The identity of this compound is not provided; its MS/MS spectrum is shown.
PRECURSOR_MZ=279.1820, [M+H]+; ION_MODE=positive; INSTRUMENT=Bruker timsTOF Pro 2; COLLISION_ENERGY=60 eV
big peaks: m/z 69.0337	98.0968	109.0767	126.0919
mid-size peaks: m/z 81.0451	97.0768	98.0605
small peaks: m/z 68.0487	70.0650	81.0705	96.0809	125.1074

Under [M+H]+, neutral M equals 279.1820 - 1.0073 = 278.1747 Da.
Within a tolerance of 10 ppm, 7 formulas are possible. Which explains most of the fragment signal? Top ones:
C14H22N4O2 +1.6 ppm, 100%
C11H23FN4O3 -2.5 ppm, 98%
C12H27N2O3P -4.3 ppm, 75%
C9H23ClN8 +4.7 ppm, 75%
Tie-break: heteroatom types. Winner C14H22N4O2 (+1.6 ppm, RDBE 6); runner-up C11H23FN4O3 needs more element kinds.
Subformula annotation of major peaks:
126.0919 C7H12NO+, loss of C7H11N3O
109.0767 C6H9N2+, loss of C8H14N2O2
98.0968 C6H12N+, loss of C8H11N3O2
98.0605 C5H8NO+, loss of C9H15N3O
97.0768 C5H9N2+, loss of C9H14N2O2
81.0451 C4H5N2+, loss of C10H18N2O2
69.0337 C4H5O+, loss of C10H18N4O
Fragment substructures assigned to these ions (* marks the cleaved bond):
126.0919 *C(CC)N1CCCC1=O
109.0767 *CCc1nccn1C
97.0768 *Cc1nccn1C
81.0451 *c1nccn1C
Record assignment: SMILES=O=C(NCCc1nccn1C)C(CC)N1CCCC1=O; formula=C14H22N4O2
